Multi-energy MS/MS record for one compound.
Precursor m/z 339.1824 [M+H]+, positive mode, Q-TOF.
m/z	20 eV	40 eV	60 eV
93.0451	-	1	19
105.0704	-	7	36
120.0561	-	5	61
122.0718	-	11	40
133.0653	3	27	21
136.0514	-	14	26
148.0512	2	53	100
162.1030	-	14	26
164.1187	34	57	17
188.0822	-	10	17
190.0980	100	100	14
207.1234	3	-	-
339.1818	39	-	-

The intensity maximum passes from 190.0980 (C10H12N3O+) at low energy to 148.0512 (C7H6N3O+) at high energy.
1. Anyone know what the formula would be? C19H22N4O2
2. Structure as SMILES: N(C(=O)NC1c2ccccc2CC1O)c1cccnc1N1CCCC1
3. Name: 3-[(1R,2S)-2-hydroxy-2,3-dihydro-1H-inden-1-yl]-1-[2-(pyrrolidin-1-yl)pyridin-3-yl]urea
